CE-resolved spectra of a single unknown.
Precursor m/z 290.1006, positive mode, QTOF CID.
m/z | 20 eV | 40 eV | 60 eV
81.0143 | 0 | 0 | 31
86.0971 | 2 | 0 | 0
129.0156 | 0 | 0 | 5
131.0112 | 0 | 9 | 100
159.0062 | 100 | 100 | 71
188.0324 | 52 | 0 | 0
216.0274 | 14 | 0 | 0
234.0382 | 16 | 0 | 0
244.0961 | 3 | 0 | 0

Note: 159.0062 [C7H2F3O+] is the top peak at low CE, replaced by 131.0112 [C6H2F3+] once the energy is high.
Adduct: [M+H]+
Fragments: 234.0382 C9H7F3NO3+; 216.0274 C9H5F3NO2+; 188.0324 C8H5F3NO+; 159.0062 C7H2F3O+; 131.0112 C6H2F3+
Formula: C13H14F3NO3
Smiles: CCC(C)N(CC(=O)O)C(=O)c1ccc(F)c(F)c1F
